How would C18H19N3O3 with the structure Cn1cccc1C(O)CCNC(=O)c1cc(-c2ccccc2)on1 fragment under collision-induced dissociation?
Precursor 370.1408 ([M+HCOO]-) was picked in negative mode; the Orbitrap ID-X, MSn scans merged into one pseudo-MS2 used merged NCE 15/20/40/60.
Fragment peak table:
41.0031(3);44.9977(21);50.0035(3);65.9984(51);102.0348(19)
144.0453(100);324.1349(8)
